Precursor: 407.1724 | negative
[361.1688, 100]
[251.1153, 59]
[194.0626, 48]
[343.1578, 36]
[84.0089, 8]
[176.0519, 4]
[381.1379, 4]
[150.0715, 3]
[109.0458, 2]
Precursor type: [M+HCOO]-. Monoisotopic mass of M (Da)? 362.1754. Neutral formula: C18H23FN4O3. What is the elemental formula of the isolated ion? C19H24FN4O5-. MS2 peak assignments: 361.1688 C18H22FN4O3-, 251.1153 C11H15N4O3-, 194.0626 C10H9FNO2-. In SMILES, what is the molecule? O=C(NCC(O)Cc1cccc(F)c1)Nc1cnn(CC2CCCO2)c1. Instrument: Bruker timsTOF Pro 2. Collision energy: 20 eV. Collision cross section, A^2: 203.6.
